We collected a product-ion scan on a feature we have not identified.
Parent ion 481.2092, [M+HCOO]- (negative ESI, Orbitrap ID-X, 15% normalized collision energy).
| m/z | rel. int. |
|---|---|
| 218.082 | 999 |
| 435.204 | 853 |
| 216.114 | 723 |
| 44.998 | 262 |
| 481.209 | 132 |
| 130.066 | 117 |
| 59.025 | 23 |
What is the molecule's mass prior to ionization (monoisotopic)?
436.2111
Mass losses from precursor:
CH2O2 (formic acid from the adduct) to 435.204
Which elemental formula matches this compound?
C24H28N4O4
Index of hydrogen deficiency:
13
Detected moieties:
lactam, methoxy, urea, benzene ring, indole
Structure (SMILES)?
O=C1CC(NC(=O)NCCn2c(C)cc3ccccc32)CN1c1ccc(OC)c(OC)c1
